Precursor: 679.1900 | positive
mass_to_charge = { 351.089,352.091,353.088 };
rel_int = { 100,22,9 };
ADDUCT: [2M+Na]+
FORMULA: C16H16N4O2S
INSTRUMENT: Bruker timsTOF Pro 2
COLLISION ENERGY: 20 eV
CCS: 245.4
